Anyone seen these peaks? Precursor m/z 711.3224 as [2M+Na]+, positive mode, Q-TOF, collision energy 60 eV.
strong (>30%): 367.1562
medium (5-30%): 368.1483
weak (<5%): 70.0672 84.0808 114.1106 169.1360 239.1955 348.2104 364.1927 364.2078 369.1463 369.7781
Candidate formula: C18H24N4OS
Note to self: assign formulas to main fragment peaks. 367.1562 C18H24N4NaOS+
Structure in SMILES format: CCc1cc(C(=O)N2CCCN(c3ccc(C)nn3)CC2)sc1C
